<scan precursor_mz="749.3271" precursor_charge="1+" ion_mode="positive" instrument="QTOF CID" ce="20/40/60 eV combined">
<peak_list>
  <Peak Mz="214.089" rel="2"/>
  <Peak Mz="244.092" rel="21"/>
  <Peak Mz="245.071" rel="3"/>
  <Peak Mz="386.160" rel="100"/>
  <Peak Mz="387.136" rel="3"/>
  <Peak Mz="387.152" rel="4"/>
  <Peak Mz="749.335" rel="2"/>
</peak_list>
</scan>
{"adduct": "[2M+Na]+", "neutral_mass": "363.1682", "formula": "C19H25NO6", "fragments": "244.092 C12H15NNaO3+", "smiles": "c1cc(C(=O)NC2(CC(=O)O)CCOCC2)ccc1OCC1CCCO1"}
